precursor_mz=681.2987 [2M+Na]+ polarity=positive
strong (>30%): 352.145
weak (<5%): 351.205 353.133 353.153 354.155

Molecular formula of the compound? C18H20FN3O2
Instrument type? Bruker timsTOF Pro 2
Collision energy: 20/40/60 eV combined
CCS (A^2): 268.9
